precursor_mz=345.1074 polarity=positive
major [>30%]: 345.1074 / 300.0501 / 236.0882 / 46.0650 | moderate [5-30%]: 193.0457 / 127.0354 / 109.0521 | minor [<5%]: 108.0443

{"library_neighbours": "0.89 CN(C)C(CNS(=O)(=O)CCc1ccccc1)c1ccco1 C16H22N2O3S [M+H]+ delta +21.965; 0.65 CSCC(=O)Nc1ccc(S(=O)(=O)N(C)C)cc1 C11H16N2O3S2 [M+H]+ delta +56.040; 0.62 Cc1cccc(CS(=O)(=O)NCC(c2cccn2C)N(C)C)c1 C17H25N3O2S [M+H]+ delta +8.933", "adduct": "[M+H]+", "formula": "C15H18F2N2O3S", "neutral_losses": "C2H7N (dimethylamine or ethylamine) to 300.0501", "smiles": "CN(C)C(CNS(=O)(=O)Cc1cc(F)ccc1F)c1ccco1", "instrument": "Orbitrap ID-X", "collision_energy": "NCE 15%"}
